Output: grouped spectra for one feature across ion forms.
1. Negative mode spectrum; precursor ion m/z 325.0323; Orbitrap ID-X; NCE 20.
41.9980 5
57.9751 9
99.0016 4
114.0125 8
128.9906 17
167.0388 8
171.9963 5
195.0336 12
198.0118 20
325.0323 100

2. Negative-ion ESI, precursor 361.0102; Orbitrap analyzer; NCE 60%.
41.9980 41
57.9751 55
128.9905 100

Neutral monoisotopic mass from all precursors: 326.0396 from 325.0323 as [M-H]-; 326.0408 from 361.0102 as [M+Cl]-.
Q: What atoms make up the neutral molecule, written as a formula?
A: C13H12ClFN4OS
Q: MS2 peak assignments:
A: from the [M+Cl]- precursor, 41.9980 CNO-
Q: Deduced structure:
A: Cc1nnc(N2CC(NC(=O)c3cc(F)cc(Cl)c3)C2)s1
